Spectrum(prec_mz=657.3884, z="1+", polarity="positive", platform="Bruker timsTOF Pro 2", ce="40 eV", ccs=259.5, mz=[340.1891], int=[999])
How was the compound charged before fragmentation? [2M+Na]+. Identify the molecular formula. C19H27NO3. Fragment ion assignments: 340.1891 C19H27NNaO3+.
